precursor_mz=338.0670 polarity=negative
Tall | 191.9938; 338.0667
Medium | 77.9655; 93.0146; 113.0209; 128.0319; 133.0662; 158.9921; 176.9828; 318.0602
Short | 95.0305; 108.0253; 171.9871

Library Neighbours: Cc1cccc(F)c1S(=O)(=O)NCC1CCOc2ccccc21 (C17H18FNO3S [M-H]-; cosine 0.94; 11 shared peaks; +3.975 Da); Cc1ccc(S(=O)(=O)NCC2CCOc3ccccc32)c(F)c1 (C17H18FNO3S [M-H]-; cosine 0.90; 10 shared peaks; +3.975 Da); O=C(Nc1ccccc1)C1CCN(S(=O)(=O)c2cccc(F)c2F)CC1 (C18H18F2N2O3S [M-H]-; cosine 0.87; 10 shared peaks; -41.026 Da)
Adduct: [M-H]-
Formula: C16H15F2NO3S
Smiles: O=S(=O)(NCC1CCOc2ccccc21)c1cc(F)ccc1F
Name: N-[(3,4-dihydro-2H-1-benzopyran-4-yl)methyl]-2,5-difluorobenzene-1-sulfonamide
Instrument: Bruker timsTOF Pro 2
Collision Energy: stepped 20/40/60 eV
Ccs: 174.1
